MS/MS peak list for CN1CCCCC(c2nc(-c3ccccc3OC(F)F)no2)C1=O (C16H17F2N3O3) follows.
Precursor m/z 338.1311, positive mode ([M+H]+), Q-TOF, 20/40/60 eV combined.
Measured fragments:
Mass = 318.125, 154.087, 242.130, 84.081, 338.132, 126.092, 270.125, 261.104, 211.087, 147.056, 298.120, 98.097, 219.057, 185.072, 96.081
RA = 100, 41, 19, 13, 11, 10, 7, 5, 4, 4, 3, 3, 3, 3, 2
label = C16H17FN3O3+, -, -, C5H10N+, C16H18F2N3O3+, C7H12NO+, -, -, -, -, C16H16N3O3+, C6H12N+, -, -, C6H10N+
CCS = 172.0
